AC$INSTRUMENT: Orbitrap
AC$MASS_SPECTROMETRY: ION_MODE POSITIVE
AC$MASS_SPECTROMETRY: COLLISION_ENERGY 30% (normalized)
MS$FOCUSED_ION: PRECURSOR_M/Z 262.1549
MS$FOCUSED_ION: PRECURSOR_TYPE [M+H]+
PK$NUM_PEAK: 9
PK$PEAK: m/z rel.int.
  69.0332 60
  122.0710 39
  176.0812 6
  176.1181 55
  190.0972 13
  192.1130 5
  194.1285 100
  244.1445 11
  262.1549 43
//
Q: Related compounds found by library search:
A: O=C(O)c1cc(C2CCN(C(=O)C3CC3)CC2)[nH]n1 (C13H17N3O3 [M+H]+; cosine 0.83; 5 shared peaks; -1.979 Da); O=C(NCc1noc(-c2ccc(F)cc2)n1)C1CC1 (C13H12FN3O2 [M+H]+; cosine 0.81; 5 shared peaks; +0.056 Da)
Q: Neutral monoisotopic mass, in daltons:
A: 261.1477
Q: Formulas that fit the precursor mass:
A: C14H19N3O2 (-0.4 ppm), C9H20ClN7 (+2.9 ppm), C9H19F4N3O (+4.6 ppm), C11H20FN3O3 (-4.8 ppm); 5 CHNOPSFCl formulas within 5 ppm
Q: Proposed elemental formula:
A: C14H19N3O2
Q: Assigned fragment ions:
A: 194.1285 C10H16N3O+, 176.1181 C10H14N3+, 69.0332 C4H5O+
Q: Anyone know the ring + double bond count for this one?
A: 7
Q: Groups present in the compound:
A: amide, alcohol, pyridine, piperidine
Q: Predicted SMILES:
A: O=C(Nc1cccnc1N1CCC(O)CC1)C1CC1
